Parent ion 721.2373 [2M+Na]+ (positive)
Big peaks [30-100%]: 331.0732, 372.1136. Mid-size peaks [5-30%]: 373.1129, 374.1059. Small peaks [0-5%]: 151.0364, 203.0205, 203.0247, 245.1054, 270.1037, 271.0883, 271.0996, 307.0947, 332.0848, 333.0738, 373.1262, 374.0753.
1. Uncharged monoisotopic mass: 349.1249
2. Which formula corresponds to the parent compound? C20H19N3OS
3. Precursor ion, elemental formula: C40H38N6NaO2S2+
4. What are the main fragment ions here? 372.1136 C20H19N3NaOS+; 203.0247 C8H8N2NaOS+
5. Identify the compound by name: N-(prop-2-en-1-yl)-N-(4,5,6,7-tetrahydro-1,3-benzothiazol-2-yl)quinoline-2-carboxamide
6. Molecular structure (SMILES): C=CCN(C(=O)c1ccc2ccccc2n1)c1nc2c(s1)CCCC2
7. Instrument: Bruker timsTOF Pro 2
8. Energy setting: 60 eV
9. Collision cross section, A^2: 272.1
